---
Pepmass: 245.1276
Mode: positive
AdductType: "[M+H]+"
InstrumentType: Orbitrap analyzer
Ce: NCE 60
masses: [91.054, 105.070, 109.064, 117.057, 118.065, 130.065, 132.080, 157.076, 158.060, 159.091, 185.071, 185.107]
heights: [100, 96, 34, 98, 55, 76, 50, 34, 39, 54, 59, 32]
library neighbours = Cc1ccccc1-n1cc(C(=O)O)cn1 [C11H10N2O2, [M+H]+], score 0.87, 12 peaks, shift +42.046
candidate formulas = C9H17ClN6 (0.0 ppm), C11H20ClF3 (-1.0 ppm), C9H16F4N2O (+1.8 ppm), C7H13FN8O (+2.8 ppm), C14H16N2O2 (-3.5 ppm); 6 CHNOPSFCl formulas within 5 ppm
formula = C14H16N2O2
smiles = Cc1ccc(-n2ncc(C(=O)O)c2C(C)C)cc1
